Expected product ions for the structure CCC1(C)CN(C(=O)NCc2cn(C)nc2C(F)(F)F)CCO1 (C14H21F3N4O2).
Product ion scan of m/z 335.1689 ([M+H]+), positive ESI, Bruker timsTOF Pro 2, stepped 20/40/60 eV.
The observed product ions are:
MAJOR (> 30 %): 130.123 [C7H16NO+] 163.048 [C6H6F3N2+] 335.170 [C14H22F3N4O2+]
MODERATE (5–30 %): 156.102 [C8H14NO2+] 315.163 [C14H21F2N4O2+]
MINOR (≤ 5 %): 70.065 [C4H8N+] 185.129 [C9H17N2O2+] 69.070 [C5H9+] 112.112 [C7H14N+] 267.106 [C9H14F3N4O2+] 74.060 [C3H8NO+] 140.062 [C6H7FN3+]
